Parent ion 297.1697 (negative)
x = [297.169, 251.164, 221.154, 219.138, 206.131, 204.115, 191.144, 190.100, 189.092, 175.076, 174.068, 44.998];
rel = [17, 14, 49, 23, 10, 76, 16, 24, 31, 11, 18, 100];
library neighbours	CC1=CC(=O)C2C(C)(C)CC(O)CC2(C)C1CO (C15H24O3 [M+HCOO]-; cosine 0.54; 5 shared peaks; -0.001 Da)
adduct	[M+HCOO]-
formula	C15H24O3
precursor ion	C16H25O5-
class	Organooxygen compounds / Carbonyl compounds
name	9alpha,11-Dihydroxydrim-7-en-6-one
smiles	CC1=CC(=O)C2C(C)(C)CCCC2(C)C1(O)CO
instrument	Orbitrap ID-X, MSn scans merged into one pseudo-MS2
collision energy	NCE 15/20/40/60 merged
